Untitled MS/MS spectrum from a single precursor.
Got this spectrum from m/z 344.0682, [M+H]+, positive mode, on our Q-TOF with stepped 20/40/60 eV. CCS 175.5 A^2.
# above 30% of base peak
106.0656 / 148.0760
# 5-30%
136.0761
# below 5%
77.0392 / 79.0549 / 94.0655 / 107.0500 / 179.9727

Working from [M+H]+: M = 344.0682 - 1.0073 = 343.0609 Da.
Elemental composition C14H12F3N3O2S (+2.0 ppm, RDBE 9), picked from 104 formulas within 10 ppm.
Explained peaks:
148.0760 C9H10NO+, loss of C5H3F3N2OS
136.0761 C8H10NO+, loss of C6H3F3N2OS
106.0656 C7H8N+, loss of C7H5F3N2O2S
Candidate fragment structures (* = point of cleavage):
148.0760 *Cc1ccc(NC(C)=O)cc1
136.0761 *c1ccc(NC(C)=O)cc1
Verdict: CC(=O)Nc1ccc(CNC(=O)c2scnc2C(F)(F)F)cc1 (formula C14H12F3N3O2S).
